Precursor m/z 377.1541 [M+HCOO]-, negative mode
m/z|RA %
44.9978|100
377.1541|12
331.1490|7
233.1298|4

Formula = C18H24N2O2S
Fragments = 331.1490 C18H23N2O2S-; 233.1298 C13H17N2O2-
Smiles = c1ccc(CCCNC(=O)NCC(C)(O)Cc2ccsc2)cc1
Instrument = Orbitrap ID-X
Collision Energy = stepped or merged NCE 15/20/60
